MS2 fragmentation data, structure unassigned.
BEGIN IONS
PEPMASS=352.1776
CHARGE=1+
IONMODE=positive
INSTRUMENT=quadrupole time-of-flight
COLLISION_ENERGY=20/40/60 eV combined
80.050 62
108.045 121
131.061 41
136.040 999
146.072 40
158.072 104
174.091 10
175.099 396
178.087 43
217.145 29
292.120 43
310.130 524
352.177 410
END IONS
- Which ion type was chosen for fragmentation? [M+H]+
- Suggest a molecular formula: C19H21N5O2
- SMILES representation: CCCOc1nc(C)ccc1C(=O)NCc1ccnc(-n2cccn2)c1
